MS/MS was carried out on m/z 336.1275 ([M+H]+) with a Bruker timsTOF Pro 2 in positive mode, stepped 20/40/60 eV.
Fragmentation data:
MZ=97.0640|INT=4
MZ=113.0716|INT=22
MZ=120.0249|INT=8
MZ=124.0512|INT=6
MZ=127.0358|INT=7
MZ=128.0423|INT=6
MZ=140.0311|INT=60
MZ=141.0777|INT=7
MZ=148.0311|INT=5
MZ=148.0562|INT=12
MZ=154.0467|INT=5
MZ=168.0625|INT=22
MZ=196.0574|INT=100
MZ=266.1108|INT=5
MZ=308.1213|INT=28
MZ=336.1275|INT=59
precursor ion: C15H16F2N5O2+
formula: C15H15F2N5O2
smiles: Fc1cccc(F)c1N1CC(NC(=O)Cc2cnnn2C)CC1=O
name: N-[1-(2,6-difluorophenyl)-5-oxopyrrolidin-3-yl]-2-(1-methyl-1H-1,2,3-triazol-5-yl)acetamide
